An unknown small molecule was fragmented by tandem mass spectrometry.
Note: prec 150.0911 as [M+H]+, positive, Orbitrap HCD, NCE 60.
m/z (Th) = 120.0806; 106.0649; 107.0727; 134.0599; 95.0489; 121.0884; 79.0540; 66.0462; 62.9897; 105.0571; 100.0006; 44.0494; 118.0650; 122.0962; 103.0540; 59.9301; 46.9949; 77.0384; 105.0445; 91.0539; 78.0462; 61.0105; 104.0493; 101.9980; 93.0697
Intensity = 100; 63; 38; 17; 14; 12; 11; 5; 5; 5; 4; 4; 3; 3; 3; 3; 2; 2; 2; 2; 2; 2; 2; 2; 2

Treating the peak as [M+H]+ leaves a neutral of 150.0911 - 1.0073 = 149.0838 Da.
Only C9H11NO satisfies the 5 ppm criterion, deviating by -1.6 ppm (RDBE 5).
Formulas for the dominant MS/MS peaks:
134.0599 C8H8NO+, loss of CH4
121.0884 C8H11N+, loss of CHO
120.0806 C8H10N+, loss of formaldehyde (CH2O)
107.0727 C7H9N+, loss of C2H3O
106.0649 C7H8N+, loss of C2H4O
105.0571 C7H7N+, loss of C2H5O
79.0540 C6H7+, loss of C3H5NO
The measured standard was 4-(DIMETHYLAMINO)BENZALDEHYDE (C9H11NO), SMILES CN(C)c1ccc(C=O)cc1.
What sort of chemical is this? Benzoyl derivatives
